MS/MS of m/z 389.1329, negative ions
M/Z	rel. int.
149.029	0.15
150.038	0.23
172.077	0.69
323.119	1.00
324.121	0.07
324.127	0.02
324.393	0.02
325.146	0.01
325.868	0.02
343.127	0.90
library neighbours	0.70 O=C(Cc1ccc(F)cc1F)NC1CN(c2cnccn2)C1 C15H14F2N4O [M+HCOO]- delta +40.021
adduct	[M+HCOO]-
candidate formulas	C19H18F2N2O2 (+3.1 ppm), C9H16F4N8O2 (+4.2 ppm), C24H18F2 (-8.6 ppm); 71 CHNOPSFCl formulas within 10 ppm
formula	C19H18F2N2O2
precursor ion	C20H19F2N2O4-
smiles	c1(C(C)NC(=O)Cc2c(F)cccc2F)ccc2c(c1)CCC(=O)N2
instrument	Bruker timsTOF Pro 2
collision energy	20 eV
ccs	196.0
